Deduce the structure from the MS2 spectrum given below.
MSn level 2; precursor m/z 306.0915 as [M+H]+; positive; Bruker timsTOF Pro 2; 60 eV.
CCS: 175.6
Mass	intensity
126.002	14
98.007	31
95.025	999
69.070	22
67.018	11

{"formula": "C14H15N3O3S", "smiles": "O=C(O)c1csc(NC(=O)c2ccn(C3CCCC3)n2)c1"}
